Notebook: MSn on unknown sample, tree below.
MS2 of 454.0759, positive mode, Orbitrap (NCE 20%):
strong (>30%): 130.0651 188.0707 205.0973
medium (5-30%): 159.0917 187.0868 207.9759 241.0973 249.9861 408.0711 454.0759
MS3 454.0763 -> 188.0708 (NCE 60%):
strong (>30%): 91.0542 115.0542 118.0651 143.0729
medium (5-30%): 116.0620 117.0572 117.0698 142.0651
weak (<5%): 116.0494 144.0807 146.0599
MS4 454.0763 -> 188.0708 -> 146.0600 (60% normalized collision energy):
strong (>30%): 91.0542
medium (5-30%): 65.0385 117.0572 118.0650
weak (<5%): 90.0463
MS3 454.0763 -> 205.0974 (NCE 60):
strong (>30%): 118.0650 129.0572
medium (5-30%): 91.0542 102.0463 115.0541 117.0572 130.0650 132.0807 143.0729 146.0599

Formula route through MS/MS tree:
C22H21BrN3O3+ -(C11H11BrN2O)-> C11H10NO2+ -(C2H2O)-> C9H8NO+
C22H21BrN3O3+ -(C11H8BrNO)-> C11H13N2O2+
The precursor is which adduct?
[M+H]+
Assigned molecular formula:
C22H20BrN3O3
Q: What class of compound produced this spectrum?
Organic acids and derivatives > Carboxylic acids and derivatives
Structure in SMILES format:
O=C(CCn1ccc2ccc(Br)cc21)NC(Cc1c[nH]c2ccccc12)C(=O)O
